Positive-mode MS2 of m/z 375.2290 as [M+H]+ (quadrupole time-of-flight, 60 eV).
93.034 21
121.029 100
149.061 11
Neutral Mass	374.2206
Formula	C21H30N2O4
Fragments	149.061 C9H9O2+, 121.029 C7H5O2+, 93.034 C6H5O+
Groups	amide, benzene ring, piperidine
Smiles	CCOc1ccc(C(=O)N2CCC(NC(=O)CCC3CCOC3)CC2)cc1
